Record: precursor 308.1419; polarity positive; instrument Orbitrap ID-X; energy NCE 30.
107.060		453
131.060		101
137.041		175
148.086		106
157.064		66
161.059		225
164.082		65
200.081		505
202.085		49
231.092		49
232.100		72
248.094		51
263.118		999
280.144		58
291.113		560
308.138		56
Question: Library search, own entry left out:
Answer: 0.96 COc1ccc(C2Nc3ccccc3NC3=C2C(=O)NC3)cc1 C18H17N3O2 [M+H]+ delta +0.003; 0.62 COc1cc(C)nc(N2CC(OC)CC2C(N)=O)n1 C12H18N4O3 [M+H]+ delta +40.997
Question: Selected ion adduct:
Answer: [M+H]+
Question: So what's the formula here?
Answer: C15H21N3O2S
Question: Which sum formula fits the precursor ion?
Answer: C15H22N3O2S+
Question: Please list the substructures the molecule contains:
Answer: amide, thioether, piperidine, pyrimidine
Question: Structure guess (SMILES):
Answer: Cc1cnc2n(c1=O)C(CC(=O)N1CCC(C)CC1)CS2
